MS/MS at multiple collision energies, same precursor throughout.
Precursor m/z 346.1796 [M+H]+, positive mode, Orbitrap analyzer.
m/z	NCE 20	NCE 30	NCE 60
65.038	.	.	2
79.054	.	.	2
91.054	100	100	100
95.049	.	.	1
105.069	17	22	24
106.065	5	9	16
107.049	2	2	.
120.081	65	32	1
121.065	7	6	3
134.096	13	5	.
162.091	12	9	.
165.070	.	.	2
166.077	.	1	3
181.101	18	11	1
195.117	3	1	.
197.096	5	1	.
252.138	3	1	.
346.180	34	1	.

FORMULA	C23H23NO2
SMILES	c1ccccc1CN(Cc1ccccc1)C(=O)C(C)Oc1ccccc1
NAME	N,N-dibenzyl-2-phenoxypropanamide
